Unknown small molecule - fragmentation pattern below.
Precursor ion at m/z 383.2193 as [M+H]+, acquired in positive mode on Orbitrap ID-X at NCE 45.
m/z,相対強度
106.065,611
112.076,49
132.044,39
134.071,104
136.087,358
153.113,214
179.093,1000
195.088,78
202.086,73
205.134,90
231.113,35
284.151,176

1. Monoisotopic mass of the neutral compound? 382.2117
2. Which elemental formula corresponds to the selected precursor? C20H27N6O2+
3. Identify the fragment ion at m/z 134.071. C7H8N3+
4. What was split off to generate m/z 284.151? C5H9NO
5. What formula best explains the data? C20H26N6O2
6. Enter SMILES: Cc1nnc2n1CC(NC(=O)Nc1cccc(CN3CCCCC3=O)c1)CC2
